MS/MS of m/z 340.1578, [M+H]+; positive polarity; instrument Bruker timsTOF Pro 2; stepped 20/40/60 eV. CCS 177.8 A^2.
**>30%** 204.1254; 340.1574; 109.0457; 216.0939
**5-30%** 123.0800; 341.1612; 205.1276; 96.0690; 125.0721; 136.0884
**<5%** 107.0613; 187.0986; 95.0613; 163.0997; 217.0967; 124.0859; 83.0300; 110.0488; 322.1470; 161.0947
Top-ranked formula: C18H18FN5O. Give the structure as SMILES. Cc1cc(C)nc(-n2nc(C)cc2NC(=O)Cc2cccc(F)c2)n1. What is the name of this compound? N-[1-(4,6-dimethylpyrimidin-2-yl)-3-methyl-1H-pyrazol-5-yl]-2-(3-fluorophenyl)acetamide.
